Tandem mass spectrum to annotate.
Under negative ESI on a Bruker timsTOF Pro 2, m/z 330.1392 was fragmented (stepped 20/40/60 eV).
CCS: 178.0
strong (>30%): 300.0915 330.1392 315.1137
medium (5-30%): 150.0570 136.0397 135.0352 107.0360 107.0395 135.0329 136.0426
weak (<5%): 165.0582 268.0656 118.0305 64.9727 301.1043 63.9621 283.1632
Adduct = [M-H]-
Neutral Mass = 331.1453
Precursor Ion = C15H24NO5S-
Fragments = 315.1137 C14H21NO5S-; 300.0915 C13H18NO5S-; 268.0656 C12H14NO4S-; 165.0582 C6H13O3S-; 150.0570 C8H8NO2-; 136.0426 C4H10NO2S-; 135.0352 C4H9NO2S-
Neutral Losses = CH3 (a methyl radical) to 315.1137
Formula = C15H25NO5S
Rdbe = 4
Groups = methoxy, aniline nitrogen, sulfonamide, benzene ring
Smiles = COc1cc(C)c(NS(=O)(=O)CC(OC)C(C)C)cc1OC
Name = N-(4,5-dimethoxy-2-methylphenyl)-2-methoxy-3-methylbutane-1-sulfonamide
